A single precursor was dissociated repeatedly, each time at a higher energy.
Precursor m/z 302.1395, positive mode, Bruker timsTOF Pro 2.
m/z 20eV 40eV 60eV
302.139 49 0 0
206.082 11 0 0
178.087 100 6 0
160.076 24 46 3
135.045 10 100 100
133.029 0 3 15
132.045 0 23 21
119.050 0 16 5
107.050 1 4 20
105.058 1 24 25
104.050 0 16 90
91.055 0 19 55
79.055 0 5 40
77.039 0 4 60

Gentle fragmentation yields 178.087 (C10H12NO2+) as the main ion, while stronger fragmentation makes 135.045 (C8H7O2+) the main ion.
Adduct	[M+H]+
Fragments	206.082 C11H12NO3+, 178.087 C10H12NO2+, 160.076 C10H10NO+, 135.045 C8H7O2+, 133.029 C8H5O2+, 132.045 C8H6NO+, 119.050 C8H7O+, 107.050 C7H7O+
Formula	C17H19NO4
Smiles	Cc1ccc(C2COCCN2Cc2ccccc2C(=O)O)o1
